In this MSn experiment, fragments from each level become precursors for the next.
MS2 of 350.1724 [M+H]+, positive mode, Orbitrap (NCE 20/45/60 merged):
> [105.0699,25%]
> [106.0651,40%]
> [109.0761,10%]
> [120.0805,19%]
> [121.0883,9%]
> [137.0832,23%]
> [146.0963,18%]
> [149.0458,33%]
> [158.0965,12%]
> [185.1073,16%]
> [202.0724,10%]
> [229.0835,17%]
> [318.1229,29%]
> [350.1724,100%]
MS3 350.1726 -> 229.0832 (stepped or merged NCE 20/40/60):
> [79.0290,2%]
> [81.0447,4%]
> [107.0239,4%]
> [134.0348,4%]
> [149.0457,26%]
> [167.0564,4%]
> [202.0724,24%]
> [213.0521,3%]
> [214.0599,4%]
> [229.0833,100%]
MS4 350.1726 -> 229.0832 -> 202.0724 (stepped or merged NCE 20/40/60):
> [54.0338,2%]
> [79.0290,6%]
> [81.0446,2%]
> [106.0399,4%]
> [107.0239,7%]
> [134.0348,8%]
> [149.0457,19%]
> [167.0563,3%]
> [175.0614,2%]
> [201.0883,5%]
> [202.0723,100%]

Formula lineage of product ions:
C18H20N7O+ -(C8H11N)-> C10H9N6O+ -(CHN)-> C9H8N5O+
FORMULA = C18H19N7O
SMILES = O=c1[nH]c(Nc2cnn(-c3cc(C)ccc3C)c2C)nc2c1cnn2C
